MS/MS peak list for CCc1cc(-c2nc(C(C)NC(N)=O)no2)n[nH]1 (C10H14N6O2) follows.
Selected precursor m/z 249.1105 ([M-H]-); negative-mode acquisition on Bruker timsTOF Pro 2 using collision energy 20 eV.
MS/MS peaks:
strong (>30%): 163.063
medium (5-30%): 95.061 138.068 206.105 249.111
weak (<5%): 136.052 232.084
Collision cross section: 162.4
